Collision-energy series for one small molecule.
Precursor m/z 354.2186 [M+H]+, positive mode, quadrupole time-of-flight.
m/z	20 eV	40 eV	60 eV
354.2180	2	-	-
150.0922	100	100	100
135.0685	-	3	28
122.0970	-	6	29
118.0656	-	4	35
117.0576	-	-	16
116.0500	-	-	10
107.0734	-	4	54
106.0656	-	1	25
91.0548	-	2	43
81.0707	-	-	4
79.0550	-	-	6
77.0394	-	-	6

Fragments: 150.0922 C9H12NO+, 135.0685 C8H9NO+, 122.0970 C8H12N+, 118.0656 C8H8N+, 117.0576 C8H7N+, 116.0500 C8H6N+, 107.0734 C7H9N+, 106.0656 C7H8N+
Formula: C21H27N3O2
Smiles: COc1cc(C)c(CN2CCN(C(=O)Cc3ccccc3)CC2)c(C)n1
Name: 1-{4-[(6-methoxy-2,4-dimethylpyridin-3-yl)methyl]piperazin-1-yl}-2-phenylethan-1-one
